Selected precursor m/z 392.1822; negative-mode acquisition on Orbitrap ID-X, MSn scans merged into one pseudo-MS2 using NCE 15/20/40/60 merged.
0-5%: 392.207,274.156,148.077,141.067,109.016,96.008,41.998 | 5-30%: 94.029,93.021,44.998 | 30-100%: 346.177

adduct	[M+HCOO]-
fragments	346.177 C18H24N3O4-; 94.029 C5H4NO-; 93.021 C5H3NO-; 44.998 CHO2-
diagnostic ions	41.998 = cyanate
formula	C18H25N3O4
smiles	CCOC(=O)N1CCC(NC(=O)c2ccnc(OCC3CC3)c2)CC1
